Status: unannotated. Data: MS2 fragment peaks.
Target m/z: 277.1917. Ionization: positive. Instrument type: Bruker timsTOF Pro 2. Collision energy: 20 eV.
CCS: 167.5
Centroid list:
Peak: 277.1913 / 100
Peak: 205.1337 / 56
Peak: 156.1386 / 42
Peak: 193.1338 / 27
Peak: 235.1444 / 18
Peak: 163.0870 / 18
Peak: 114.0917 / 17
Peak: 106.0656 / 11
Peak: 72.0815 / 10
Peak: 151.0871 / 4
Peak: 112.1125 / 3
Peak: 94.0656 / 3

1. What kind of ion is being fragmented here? [M+H]+
2. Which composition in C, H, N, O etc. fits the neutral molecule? C16H24N2O2
3. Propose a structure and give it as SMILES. CC(C)N(CC(=O)Nc1ccccc1)C1CCOCC1
4. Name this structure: 2-[(oxan-4-yl)(propan-2-yl)amino]-N-phenylacetamide
